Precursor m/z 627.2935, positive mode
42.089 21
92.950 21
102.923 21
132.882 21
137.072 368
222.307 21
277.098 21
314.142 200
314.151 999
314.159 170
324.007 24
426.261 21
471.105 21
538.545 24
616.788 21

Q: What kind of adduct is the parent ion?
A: [2M+H]+
Q: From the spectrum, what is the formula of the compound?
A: C17H19N3O3
Q: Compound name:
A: 2-(1,3,5-trimethyl-1H-pyrazole-4-carbonyl)-1,2,3,4-tetrahydroisoquinoline-3-carboxylic acid
Q: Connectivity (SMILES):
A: Cc1nn(C)c(C)c1C(=O)N1Cc2ccccc2CC1C(=O)O
Q: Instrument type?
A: Bruker timsTOF Pro 2
Q: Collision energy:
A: 40 eV
Q: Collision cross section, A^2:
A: 240.2
